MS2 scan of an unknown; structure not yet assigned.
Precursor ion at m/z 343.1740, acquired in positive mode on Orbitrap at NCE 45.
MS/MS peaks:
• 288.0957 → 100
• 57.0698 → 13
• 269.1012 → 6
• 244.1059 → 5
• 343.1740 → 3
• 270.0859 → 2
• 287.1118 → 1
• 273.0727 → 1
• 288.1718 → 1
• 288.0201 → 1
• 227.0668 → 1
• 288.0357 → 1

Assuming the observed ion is [M+H]+, M is 343.1740 - 1.0073 = 342.1667 Da.
Mass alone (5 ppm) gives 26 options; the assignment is C16H21F3N4O, error -0.1 ppm, RDBE 7.
So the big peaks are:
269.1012 C12H12F3N4+, loss of C4H10O
244.1059 C11H13F3N3+, loss of C5H9NO
57.0698 C4H9+, loss of C12H13F3N4O; butyl cation
Annotation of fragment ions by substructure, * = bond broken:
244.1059 *c1cc2nc(C(C)(C)C)cc(C(F)(F)F)n2n1
The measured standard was 5-tert-butyl-N-(2-methylpropyl)-7-(trifluoromethyl)pyrazolo[1,5-a]pyrimidine-2-carboxamide (C16H21F3N4O), SMILES CC(C)(C)c1cc(C(F)(F)F)n2nc(C(=O)NCC(C)C)cc2n1.
